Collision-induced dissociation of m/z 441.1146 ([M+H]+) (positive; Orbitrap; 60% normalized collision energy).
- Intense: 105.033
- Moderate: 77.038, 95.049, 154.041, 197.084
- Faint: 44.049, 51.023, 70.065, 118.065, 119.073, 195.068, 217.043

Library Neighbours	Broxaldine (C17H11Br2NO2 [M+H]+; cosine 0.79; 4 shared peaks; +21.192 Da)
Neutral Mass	440.1074
Candidate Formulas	C22H21ClN4O2S (-0.1 ppm), C14H22ClF5N4O2S (+0.2 ppm), C12H21F4N4O7P (-2.4 ppm); 156 CHNOPSFCl formulas within 5 ppm
Formula	C22H21ClN4O2S
Smiles	O=C(Nc1nc(CC(=O)N2CCN(c3ccccc3Cl)CC2)cs1)c1ccccc1
